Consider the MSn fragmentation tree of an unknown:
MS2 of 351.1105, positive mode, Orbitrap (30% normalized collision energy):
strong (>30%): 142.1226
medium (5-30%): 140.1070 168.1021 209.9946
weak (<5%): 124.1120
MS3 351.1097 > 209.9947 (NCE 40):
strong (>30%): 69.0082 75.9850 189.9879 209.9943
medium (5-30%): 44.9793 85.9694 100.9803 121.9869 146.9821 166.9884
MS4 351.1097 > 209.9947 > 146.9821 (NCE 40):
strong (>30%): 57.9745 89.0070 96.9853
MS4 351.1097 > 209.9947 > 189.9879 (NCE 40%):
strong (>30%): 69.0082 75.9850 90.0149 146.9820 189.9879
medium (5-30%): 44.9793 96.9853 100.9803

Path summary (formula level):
C13H18F3N4O2S+ -(C8H15NO)-> C5H3F3N3OS+ -(CH2FNO)-> C4HF2N2S+
C13H18F3N4O2S+ -(C8H15NO)-> C5H3F3N3OS+ -(FH)-> C5H2F2N3OS+
Which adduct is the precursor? [M+H]+
Which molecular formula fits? C13H17F3N4O2S
Propose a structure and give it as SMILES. O=C(Nc1nnc(CC(F)(F)F)s1)N1CCCC1C1CCCO1
